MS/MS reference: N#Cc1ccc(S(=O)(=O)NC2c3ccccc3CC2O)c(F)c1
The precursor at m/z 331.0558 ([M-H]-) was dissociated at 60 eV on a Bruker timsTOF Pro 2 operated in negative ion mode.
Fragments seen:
100.0194 100.0 [C7H2N-]
118.0302 76.9
120.0259 36.5 [C7H3FN-]
89.0272 16.4
136.0203 12.7
135.0367 10.8
74.0037 10.4
133.0170 8.1
CCS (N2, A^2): 170.3
